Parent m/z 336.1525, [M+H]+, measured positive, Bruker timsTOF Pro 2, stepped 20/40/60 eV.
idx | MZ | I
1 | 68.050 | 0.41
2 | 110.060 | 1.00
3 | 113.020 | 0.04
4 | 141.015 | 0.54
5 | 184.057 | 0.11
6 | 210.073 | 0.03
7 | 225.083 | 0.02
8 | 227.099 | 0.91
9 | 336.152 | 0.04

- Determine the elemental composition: C17H19F2N3O2
- Which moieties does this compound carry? amide, tertiary amine, benzene ring, piperazine, aryl fluoride
- Best-matching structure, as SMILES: Cc1noc(C)c1CN1CCN(C(=O)c2c(F)cccc2F)CC1
- State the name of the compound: 1-(2,6-difluorobenzoyl)-4-[(3,5-dimethyl-1,2-oxazol-4-yl)methyl]piperazine
